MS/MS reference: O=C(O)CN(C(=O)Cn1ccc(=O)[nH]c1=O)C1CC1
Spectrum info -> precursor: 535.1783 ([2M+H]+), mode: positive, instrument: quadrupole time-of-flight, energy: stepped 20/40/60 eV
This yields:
153.030=1.00
268.093=0.64
125.035=0.40
116.071=0.26
82.028=0.19
Collision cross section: 214.4
